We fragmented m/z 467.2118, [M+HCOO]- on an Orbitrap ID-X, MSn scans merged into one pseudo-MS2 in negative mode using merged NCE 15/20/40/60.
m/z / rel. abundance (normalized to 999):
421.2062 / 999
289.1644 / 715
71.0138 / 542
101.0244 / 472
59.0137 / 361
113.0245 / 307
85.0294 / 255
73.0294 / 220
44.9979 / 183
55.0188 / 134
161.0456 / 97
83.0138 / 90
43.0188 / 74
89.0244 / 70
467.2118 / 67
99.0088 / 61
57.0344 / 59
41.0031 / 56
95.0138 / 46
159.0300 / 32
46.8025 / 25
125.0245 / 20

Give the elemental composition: C19H34O10
What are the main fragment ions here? 421.2062 C19H33O10-; 113.0245 C5H5O3-; 101.0244 C4H5O3-; 71.0138 C3H3O2-; 59.0137 C2H3O2-
Predicted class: Lipids and lipid-like molecules > Fatty Acyls > Fatty acyl glycosides
Predicted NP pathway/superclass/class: Fatty acids; Fatty acyl glycosides; Fatty acyl glycosides of mono- and disaccharides
Which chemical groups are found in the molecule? alcohol; glycoside
Propose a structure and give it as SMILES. C1(OCC2OC(OC(C=C)CCCCC)C(O)C(O)C2O)OCC(O)C(O)C1O
What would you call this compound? 1-Octen-3-yl primeveroside
From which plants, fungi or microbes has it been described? Sedum sarmentosum, Trifolium subterraneum, Trifolium resupinatum, Barleria strigosa and 1 more
